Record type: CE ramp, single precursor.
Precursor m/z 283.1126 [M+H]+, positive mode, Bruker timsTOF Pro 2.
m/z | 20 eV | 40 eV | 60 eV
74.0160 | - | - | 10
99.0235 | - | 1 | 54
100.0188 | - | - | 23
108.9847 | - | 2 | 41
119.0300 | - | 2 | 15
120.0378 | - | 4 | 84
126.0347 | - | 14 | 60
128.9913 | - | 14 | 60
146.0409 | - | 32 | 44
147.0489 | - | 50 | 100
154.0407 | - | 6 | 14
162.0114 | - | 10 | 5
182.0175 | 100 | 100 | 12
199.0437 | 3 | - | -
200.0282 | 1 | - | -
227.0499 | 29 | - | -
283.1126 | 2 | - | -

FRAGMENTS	227.0499 C9H9ClFN4+, 154.0407 C9H4N3+, 128.9913 C6H3ClF+, 108.9847 C6H2Cl+
FORMULA	C13H16ClFN4
SMILES	c1(Cl)cc(F)cc(-n2cc(CNC(C)(C)C)nn2)c1
